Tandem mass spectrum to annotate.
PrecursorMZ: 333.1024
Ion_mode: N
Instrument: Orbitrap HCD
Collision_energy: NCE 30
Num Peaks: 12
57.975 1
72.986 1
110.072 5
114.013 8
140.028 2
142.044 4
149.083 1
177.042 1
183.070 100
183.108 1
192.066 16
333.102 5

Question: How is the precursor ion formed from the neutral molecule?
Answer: [M-H]-
Question: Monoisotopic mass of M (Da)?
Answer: 334.1100
Question: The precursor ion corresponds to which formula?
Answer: C15H17N4O3S-
Question: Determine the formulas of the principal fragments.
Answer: 192.066 C10H10NO3-, 183.070 C7H11N4S-, 142.044 C5H8N3S-, 114.013 C3H4N3S-
Question: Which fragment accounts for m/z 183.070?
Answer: C7H11N4S-
Question: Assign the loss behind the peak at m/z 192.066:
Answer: C5H7N3S
Question: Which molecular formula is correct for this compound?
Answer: C15H18N4O3S
Question: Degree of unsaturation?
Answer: 9
Question: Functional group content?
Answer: amide, phenol, methoxy, benzene ring, piperazine
Question: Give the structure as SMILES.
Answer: COc1ccc(C(=O)N2CCN(c3nnc(C)s3)CC2)c(O)c1
